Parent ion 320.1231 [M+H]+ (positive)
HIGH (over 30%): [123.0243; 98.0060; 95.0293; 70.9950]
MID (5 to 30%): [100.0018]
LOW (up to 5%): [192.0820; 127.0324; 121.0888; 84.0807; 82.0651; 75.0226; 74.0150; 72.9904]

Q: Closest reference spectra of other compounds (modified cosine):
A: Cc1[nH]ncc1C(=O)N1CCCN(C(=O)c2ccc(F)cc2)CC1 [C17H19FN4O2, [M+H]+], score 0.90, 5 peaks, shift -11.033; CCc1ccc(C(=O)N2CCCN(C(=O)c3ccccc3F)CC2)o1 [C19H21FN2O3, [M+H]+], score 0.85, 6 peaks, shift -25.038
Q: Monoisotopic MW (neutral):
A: 319.1155
Q: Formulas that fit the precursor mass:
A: C16H18FN3OS (+1.1 ppm), C8H22FN5O3S2 (+3.2 ppm), C9H15F2N9S (+6.0 ppm), C9H23FN3O4PS (+8.6 ppm); 48 CHNOPSFCl formulas within 10 ppm
Q: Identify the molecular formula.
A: C16H18FN3OS
Q: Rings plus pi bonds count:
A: 9
Q: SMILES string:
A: O=C(NC1CCN(Cc2cscn2)CC1)c1ccc(F)cc1
Q: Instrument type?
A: Bruker timsTOF Pro 2
Q: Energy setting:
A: 60 eV
Q: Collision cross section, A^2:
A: 173.4
